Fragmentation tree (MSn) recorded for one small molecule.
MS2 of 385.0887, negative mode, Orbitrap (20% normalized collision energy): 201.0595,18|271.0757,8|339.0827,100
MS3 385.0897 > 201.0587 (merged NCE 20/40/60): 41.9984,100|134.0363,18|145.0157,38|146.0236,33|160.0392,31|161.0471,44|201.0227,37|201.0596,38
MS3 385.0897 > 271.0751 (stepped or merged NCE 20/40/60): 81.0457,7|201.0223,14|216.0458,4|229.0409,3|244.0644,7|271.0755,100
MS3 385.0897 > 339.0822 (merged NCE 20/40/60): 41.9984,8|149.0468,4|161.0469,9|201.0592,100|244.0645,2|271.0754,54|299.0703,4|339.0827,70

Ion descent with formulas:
C16H16ClF2N4O3- -(C2H4F2O3)-> C14H12ClN4-
C16H16ClF2N4O3- -(CH2O2)-> C15H14ClF2N4O-
Adduct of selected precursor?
[M+HCOO]-
State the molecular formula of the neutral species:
C15H15ClF2N4O
Suggested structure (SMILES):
Cn1ncc(NC(=O)N2CC(c3ccc(Cl)cc3)C2)c1C(F)F
